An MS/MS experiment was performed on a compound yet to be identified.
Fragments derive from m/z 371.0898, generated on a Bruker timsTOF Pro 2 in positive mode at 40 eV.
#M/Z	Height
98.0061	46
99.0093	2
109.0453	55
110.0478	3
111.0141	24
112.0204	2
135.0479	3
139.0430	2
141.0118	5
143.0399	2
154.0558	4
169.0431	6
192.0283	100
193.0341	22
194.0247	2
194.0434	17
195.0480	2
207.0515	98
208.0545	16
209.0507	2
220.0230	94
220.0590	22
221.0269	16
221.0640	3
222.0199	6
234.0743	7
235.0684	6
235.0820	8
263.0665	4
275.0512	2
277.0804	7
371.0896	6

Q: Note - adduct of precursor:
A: [M+H]+
Q: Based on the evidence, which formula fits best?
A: C16H19FN2O3S2
Q: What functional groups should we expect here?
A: amide; sulfone; benzene ring; thiazole; aryl fluoride
Q: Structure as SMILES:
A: CCS(=O)(=O)CC(C)NC(=O)c1cnc(Cc2ccc(F)cc2)s1
